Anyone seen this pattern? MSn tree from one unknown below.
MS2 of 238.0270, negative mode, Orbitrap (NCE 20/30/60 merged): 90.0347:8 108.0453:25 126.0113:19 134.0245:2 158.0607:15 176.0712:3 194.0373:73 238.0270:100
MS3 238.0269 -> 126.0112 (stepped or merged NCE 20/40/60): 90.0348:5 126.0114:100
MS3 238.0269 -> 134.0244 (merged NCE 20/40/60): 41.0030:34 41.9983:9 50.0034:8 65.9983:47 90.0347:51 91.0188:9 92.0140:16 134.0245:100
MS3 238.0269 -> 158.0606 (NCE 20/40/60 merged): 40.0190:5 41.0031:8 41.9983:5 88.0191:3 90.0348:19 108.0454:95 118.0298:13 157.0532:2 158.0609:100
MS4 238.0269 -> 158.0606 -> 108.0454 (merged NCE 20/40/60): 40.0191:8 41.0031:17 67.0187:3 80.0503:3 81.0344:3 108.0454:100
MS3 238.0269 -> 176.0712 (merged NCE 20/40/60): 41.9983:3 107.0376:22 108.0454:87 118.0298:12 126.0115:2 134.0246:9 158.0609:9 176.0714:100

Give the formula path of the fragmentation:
C11H9ClNO3- -(C5H4O3)-> C6H5ClN-
C11H9ClNO3- -(C4H5ClO)-> C7H4NO2-
C11H9ClNO3- -(CHClO2)-> C10H8NO- -(C4H2)-> C6H6NO-
Adduct	[M-H]-
Formula	C11H10ClNO3
Smiles	c1(C(=O)O)ccc(NC(=O)C2CC2)cc1Cl
